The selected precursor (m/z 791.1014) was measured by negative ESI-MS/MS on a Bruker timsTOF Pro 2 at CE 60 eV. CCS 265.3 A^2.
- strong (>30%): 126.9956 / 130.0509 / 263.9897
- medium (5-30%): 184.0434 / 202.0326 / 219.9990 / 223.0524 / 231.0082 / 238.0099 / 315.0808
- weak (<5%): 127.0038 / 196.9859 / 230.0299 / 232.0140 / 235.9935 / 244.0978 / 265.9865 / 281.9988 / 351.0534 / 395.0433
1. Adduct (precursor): [2M-H]-
2. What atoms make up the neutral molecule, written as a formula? C17H17ClN2O5S
3. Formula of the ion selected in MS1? C34H33Cl2N4O10S2-
4. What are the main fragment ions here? 315.0808 C16H15N2O3S-; 238.0099 C11H9ClNOS-; 130.0509 C5H8NO3-; 127.0038 C5H3O4-; 126.9956 C6H4ClO-
5. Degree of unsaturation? 10
6. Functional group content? carboxylic acid, amide, benzene ring, morpholine, thiazole, aryl chloride
7. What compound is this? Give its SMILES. O=C(O)C1COCCN1C(=O)Cc1csc(COc2ccc(Cl)cc2)n1
8. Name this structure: 4-(2-{2-[(4-chlorophenoxy)methyl]-1,3-thiazol-4-yl}acetyl)morpholine-3-carboxylic acid
